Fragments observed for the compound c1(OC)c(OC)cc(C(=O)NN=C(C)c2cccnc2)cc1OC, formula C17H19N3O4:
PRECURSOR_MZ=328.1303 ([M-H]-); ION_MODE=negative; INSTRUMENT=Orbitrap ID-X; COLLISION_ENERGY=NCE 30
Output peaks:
153.0185=100
328.1292=84
180.0419=73
298.0822=41
295.0951=18
313.1057=17
310.1185=15
160.0508=15
152.0470=8
284.0922=8
153.0551=7
312.0976=7
